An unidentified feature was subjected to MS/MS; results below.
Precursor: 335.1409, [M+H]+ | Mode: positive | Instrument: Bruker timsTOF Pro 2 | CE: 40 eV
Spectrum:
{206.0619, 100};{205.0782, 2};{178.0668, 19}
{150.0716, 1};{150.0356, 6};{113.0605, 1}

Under [M+H]+, neutral M equals 335.1409 - 1.0073 = 334.1336 Da.
formula_candidates=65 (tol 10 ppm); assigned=C17H19FN2O4; error=+2.2 ppm; rdbe=9
Product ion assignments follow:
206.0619 C11H9FNO2+, loss of C6H11NO2
178.0668 C10H9FNO+, loss of C7H11NO3
150.0356 C8H5FNO+, loss of C9H15NO3
What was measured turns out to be CC(NC(=O)c1cc(N2CCCC2=O)ccc1F)(C(=O)O)C1CC1, i.e. C17H19FN2O4.
